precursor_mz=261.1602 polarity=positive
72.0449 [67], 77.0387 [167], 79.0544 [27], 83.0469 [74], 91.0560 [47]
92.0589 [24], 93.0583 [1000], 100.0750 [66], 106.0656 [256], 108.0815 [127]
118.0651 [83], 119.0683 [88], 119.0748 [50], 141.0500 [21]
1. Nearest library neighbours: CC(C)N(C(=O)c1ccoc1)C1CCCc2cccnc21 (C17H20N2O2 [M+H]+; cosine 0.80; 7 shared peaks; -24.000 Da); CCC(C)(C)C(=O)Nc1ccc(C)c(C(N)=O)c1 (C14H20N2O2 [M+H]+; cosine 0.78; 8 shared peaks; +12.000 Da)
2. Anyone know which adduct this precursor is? [M+H]+
3. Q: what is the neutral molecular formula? C15H20N2O2
4. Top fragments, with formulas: 119.0748 C8H9N+; 118.0651 C8H8N+; 108.0815 C7H10N+; 106.0656 C7H8N+; 100.0750 C5H10NO+; 93.0583 C6H7N+; 77.0387 C6H5+; 72.0449 C3H6NO+
5. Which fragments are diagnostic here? 77.0387 = phenyl
6. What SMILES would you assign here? C1(C(=O)NCCC(=O)N(C)c2ccccc2)CCC1
7. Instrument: Bruker timsTOF Pro 2
8. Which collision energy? 60 eV
9. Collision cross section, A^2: 164.2
